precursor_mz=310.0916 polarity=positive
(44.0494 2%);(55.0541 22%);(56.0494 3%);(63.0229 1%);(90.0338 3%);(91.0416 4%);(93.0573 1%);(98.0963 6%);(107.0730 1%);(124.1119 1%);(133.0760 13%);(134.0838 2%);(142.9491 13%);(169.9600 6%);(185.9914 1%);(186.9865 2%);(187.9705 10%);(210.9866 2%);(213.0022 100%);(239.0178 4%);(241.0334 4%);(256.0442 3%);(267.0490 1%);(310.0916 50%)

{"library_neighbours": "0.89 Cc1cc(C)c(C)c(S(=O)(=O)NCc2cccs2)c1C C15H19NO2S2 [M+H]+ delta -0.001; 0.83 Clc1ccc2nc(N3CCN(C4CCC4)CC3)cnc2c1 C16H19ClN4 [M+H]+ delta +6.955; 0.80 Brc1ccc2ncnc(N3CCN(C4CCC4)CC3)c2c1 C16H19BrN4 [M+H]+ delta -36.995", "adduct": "[M+H]+", "neutral_mass": "309.0841", "formula": "C14H20BrN3", "fragments": "213.0022 C8H10BrN2+; 133.0760 C8H9N2+; 55.0541 C4H7+", "groups": "tertiary amine, pyridine, piperazine, aryl bromide", "smiles": "Cc1nc(N2CCN(CC3CC3)CC2)ccc1Br", "instrument": "Orbitrap ID-X, MSn scans merged into one pseudo-MS2", "collision_energy": "NCE 20/30/40/60 merged"}
